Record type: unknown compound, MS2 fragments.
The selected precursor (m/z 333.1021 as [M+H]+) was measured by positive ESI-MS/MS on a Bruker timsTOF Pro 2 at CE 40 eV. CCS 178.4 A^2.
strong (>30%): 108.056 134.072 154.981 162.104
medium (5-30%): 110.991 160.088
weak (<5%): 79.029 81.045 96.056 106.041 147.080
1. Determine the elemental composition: C15H16N4O3S
2. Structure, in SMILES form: O=C(O)c1ccc(C(=O)NC2CCN(c3ncccn3)CC2)s1
